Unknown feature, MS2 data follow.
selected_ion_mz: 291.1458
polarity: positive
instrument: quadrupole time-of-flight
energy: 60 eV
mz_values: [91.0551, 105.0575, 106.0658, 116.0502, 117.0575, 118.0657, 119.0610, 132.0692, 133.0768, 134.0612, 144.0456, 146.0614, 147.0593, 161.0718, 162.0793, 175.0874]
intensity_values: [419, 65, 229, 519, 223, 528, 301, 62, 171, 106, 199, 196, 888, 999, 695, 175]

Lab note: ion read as [M+H]+, so M = 291.1458 - 1.0073 = 290.1385 Da.
18 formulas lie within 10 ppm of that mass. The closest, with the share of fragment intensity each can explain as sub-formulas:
C14H18N4O3 +2.2 ppm, 85%
C12H20F2N4S +2.9 ppm, 35%
C8H19N8O2P +5.7 ppm, 64%
C12H15FN8 -6.4 ppm, 76%
C14H18F4N2 -7.2 ppm, 55%
The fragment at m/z 144.0456 argues against C12H15FN8, since only C14H18N4O3 gives a fit, namely C9H6NO+.
Best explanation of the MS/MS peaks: C14H18N4O3 (+2.2 ppm, RDBE 8).
Explaining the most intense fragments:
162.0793 C9H10N2O+, loss of C5H9N2O2
161.0718 C9H9N2O+, loss of C5H10N2O2
119.0610 C7H7N2+, loss of C7H12N2O3
118.0657 C8H8N+, loss of C6H11N3O3
116.0502 C8H6N+, loss of C6H13N3O3
106.0658 C7H8N+, loss of C7H11N3O3
91.0551 C7H7+, loss of C7H12N4O3; benzyl/tropylium
Fragment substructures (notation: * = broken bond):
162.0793 *Nc1cccc2c1CN(C)C2=O
161.0718 *Nc1cccc2c1CN(C)C2=O
Answer: C14H18N4O3, c12cccc(NCC(=O)NC(=O)NCC)c1CN(C)C2=O
